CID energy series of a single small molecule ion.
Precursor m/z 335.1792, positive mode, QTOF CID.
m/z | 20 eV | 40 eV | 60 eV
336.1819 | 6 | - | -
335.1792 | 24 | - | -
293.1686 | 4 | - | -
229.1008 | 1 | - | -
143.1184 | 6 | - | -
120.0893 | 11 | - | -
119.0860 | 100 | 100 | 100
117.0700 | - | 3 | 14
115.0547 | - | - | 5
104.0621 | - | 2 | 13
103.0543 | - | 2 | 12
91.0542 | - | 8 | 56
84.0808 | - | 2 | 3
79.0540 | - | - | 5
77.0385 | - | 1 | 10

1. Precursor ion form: [M+H]+
2. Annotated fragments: 119.0860 C9H11+; 117.0700 C9H9+; 104.0621 C8H8+; 103.0543 C8H7+; 91.0542 C7H7+; 77.0385 C6H5+
3. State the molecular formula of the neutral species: C18H26N2O2S
4. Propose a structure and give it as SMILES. CC(=O)NC1CCCN(C(=O)CSCc2cc(C)ccc2C)C1
5. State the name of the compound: N-[1-(2-{[(2,5-dimethylphenyl)methyl]sulfanyl}acetyl)piperidin-3-yl]acetamide
